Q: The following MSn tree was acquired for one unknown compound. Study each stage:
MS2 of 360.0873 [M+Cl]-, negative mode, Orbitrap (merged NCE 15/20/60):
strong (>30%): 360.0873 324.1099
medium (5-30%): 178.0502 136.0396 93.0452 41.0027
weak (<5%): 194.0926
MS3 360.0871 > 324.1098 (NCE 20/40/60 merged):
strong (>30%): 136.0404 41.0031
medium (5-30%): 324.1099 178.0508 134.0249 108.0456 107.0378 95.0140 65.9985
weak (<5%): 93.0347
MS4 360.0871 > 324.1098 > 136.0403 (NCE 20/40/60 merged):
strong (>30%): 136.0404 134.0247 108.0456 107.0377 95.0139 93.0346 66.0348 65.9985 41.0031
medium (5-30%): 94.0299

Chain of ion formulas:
C16H15ClN5O3- -(ClH)-> C16H14N5O3- -(C9H8N4O)-> C7H6NO2-
formula: C16H15N5O3
name: N-(2H-1,3-BENZODIOXOL-5-YL)-3-({IMIDAZO[1,2-A]PYRAZIN-3-YL}AMINO)PROPANAMIDE
smiles: O=C(CCNc1cnc2cnccn12)Nc1ccc2c(c1)OCO2
